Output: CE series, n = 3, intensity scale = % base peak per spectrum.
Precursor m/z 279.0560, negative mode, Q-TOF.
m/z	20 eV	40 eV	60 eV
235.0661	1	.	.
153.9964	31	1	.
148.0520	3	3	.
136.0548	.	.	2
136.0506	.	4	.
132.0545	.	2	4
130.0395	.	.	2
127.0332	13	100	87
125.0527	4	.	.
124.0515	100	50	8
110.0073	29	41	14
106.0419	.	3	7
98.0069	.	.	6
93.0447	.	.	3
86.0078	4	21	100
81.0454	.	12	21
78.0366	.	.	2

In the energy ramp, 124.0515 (C5H6N3O-) starts as the base peak and 86.0078 (C3H4NS-) ends as it.
1. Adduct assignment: [M-H]-
2. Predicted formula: C11H12N4O3S
3. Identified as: 2-{2-[(5-methyl-1H-pyrazol-3-yl)formamido]ethyl}-1,3-thiazole-4-carboxylic acid
4. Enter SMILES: n1[nH]c(C)cc1C(=O)NCCc1nc(C(=O)O)cs1
